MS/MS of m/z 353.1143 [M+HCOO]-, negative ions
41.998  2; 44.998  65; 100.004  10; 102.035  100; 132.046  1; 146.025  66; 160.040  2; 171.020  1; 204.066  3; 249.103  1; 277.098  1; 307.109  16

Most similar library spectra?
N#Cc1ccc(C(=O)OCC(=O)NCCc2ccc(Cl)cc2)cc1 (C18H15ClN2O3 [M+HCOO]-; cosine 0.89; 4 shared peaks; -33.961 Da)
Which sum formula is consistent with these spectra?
C18H16N2O3
Which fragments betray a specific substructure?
41.998 = cyanate
Give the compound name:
2-oxo-2-(phenethylamino)ethyl 3-cyanobenzoate
Which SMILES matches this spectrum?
N#Cc1cccc(C(=O)OCC(=O)NCCc2ccccc2)c1
Instrument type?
Orbitrap ID-X, MSn scans merged into one pseudo-MS2
CE:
NCE 15/20/40/60 merged
